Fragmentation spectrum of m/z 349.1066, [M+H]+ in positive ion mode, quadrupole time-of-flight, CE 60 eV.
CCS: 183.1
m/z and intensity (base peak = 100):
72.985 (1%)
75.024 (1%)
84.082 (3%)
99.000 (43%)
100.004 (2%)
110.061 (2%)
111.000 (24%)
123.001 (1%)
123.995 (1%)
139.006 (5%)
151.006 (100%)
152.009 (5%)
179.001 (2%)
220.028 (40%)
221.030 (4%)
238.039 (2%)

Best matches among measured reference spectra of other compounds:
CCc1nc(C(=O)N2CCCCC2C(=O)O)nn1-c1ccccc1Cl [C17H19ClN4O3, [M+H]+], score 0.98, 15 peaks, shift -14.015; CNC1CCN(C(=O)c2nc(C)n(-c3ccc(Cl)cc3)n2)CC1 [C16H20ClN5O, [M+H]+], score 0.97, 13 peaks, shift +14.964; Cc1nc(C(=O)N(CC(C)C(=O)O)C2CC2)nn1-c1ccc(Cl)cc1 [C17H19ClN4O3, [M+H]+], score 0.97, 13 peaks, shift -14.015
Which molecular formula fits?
C16H17ClN4O3
Do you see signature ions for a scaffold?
84.082 = tetrahydropyridinium (piperidine type)
Suggested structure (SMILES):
Cc1nc(C(=O)N2CCCCC2C(=O)O)nn1-c1ccc(Cl)cc1
